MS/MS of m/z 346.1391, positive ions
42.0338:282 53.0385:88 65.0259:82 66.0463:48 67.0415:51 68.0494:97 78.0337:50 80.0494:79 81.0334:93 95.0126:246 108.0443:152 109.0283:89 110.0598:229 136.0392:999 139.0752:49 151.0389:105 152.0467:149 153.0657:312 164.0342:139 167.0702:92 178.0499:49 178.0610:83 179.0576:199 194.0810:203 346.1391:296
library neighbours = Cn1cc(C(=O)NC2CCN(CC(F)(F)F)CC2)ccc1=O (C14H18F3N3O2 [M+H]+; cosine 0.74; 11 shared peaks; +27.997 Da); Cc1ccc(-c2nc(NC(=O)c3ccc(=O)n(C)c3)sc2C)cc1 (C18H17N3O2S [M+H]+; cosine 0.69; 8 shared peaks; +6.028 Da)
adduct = [M+H]+
formula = C17H19N3O5
groups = amide, methoxy, benzene ring, pyridine
smiles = COc1cc(OC)c(OC)cc1C=NNC(=O)c1ccc(=O)n(C)c1
instrument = Orbitrap ID-X, MSn scans merged into one pseudo-MS2
collision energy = merged NCE 20/30/40/60
